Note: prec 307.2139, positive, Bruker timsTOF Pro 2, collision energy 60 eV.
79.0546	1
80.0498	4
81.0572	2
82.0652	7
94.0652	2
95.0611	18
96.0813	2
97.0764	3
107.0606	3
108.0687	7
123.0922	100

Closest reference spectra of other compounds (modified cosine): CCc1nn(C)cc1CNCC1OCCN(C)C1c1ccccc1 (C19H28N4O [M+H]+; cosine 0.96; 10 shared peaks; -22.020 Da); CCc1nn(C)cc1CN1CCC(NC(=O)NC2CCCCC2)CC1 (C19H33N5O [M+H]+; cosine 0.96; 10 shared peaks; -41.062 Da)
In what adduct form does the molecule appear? [M+H]+
What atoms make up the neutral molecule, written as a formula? C16H26N4O2
Annotated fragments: 123.0922 C7H11N2+, 108.0687 C6H8N2+, 95.0611 C5H7N2+
What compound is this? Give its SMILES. CCc1nn(C)cc1CN1CCN(C(=O)C2CCCO2)CC1
Exam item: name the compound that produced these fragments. 1-[(3-ethyl-1-methyl-1H-pyrazol-4-yl)methyl]-4-(oxolane-2-carbonyl)piperazine
